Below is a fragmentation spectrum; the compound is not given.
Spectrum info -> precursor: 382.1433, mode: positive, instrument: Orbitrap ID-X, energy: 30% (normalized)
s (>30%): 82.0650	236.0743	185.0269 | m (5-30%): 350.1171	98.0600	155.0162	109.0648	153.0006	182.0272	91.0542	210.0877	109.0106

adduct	[M+H]+
formula	C17H23N3O5S
smiles	COCc1ccccc1S(=O)(=O)N1CCC(C2(C)NC(=O)NC2=O)CC1
